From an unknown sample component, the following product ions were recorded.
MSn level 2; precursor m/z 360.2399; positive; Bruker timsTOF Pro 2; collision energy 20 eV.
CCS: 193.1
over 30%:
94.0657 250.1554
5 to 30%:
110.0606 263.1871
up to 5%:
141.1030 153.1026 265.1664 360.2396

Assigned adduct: [M+H]+. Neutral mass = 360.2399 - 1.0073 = 359.2326 Da.
Accurate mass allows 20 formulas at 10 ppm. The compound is C19H29N5O2 (+1.4 ppm, 8 rings plus double bonds).
Product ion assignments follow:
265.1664 C13H21N4O2+, loss of C6H9N
263.1871 C14H23N4O+, loss of C5H7NO
250.1554 C13H20N3O2+, loss of C6H10N2
110.0606 C6H8NO+, loss of C13H22N4O
94.0657 C6H8N+, loss of C13H22N4O2
Candidate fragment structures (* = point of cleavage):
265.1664 *NC(=O)NCC1CCN(Cc2nc(C)c(C)o2)CC1
263.1871 *CN1CCC(CNC(=O)NCc2ccn(C)c2)CC1
250.1554 *C(=O)NCC1CCN(Cc2nc(C)c(C)o2)CC1
110.0606 *Cc1nc(C)c(C)o1
Correct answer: Cc1nc(CN2CCC(CNC(=O)NCc3ccn(C)c3)CC2)oc1C with formula C19H29N5O2
